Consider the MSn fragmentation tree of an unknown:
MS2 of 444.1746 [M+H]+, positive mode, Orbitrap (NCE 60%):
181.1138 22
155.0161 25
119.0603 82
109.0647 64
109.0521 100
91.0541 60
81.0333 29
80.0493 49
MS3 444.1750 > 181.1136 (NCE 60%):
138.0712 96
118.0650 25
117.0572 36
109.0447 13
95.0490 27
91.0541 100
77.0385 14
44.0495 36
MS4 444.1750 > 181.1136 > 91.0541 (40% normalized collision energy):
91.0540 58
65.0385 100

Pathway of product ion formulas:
C23H27FN3O3S+ -(C13H13NO3S)-> C10H14FN2+ -(C3H7FN2)-> C7H7+
Empirical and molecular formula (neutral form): C23H26FN3O3S
Deduced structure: Cc1ccc(S(=O)(=O)NCC(c2ccco2)N2CCN(c3ccccc3F)CC2)cc1
